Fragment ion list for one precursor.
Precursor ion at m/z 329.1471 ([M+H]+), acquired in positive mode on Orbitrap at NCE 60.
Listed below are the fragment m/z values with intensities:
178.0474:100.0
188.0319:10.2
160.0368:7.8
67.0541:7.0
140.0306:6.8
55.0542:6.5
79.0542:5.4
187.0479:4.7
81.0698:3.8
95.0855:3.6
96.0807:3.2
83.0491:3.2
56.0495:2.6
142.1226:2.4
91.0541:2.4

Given [M+H]+, one obtains M = 329.1471 - 1.0073 = 328.1398 Da.
Taking C16H19F3N2O2 from the 27 candidates at 5 ppm (-0.1 ppm error, RDBE 7).
Diagnostic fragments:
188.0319 C8H5F3NO+, loss of C8H15NO
187.0479 C8H6F3N2+, loss of C8H14O2
160.0368 C7H5F3N+, loss of C9H15NO2
140.0306 C7H4F2N+, loss of C9H16FNO2
95.0855 C7H11+, loss of C9H9F3N2O2
81.0698 C6H9+, loss of C10H11F3N2O2
79.0542 C6H7+, loss of C10H13F3N2O2
67.0541 C5H7+, loss of C11H13F3N2O2
55.0542 C4H7+, loss of C12H13F3N2O2
Cleaved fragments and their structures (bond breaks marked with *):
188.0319 *C(=O)Cc1cc(C(F)(F)F)ccn1
160.0368 *Cc1cc(C(F)(F)F)ccn1
The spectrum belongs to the C16H19F3N2O2 compound O=C(Cc1cc(C(F)(F)F)ccn1)N1CC(C2CCOCC2)C1.
